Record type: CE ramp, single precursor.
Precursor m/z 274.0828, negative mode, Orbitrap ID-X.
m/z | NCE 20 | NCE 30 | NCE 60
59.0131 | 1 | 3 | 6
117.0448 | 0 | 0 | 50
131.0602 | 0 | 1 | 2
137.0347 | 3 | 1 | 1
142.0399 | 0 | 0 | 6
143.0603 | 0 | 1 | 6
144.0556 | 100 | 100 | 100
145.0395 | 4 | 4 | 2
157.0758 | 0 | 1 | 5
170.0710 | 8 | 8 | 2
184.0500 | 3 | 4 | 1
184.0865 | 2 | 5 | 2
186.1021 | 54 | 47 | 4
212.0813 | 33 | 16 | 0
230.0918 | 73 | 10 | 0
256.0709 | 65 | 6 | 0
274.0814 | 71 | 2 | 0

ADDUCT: [M-H]-
FORMULA: C13H13N3O4
SMILES: O=C(O)CCC(Nc1ncnc2ccccc12)C(=O)O
